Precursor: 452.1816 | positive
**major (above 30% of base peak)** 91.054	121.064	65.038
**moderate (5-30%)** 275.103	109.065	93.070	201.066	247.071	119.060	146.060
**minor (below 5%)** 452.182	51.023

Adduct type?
[M+H]+
MolecularFormula:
C24H25N3O6
Give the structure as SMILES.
CCOC(=O)c1nn(-c2ccc(C)cc2)c(=O)cc1OCC(=O)NCc1ccccc1OC
Instrument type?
Orbitrap ID-X, MSn scans merged into one pseudo-MS2
Which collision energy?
merged NCE 20/30/40/60
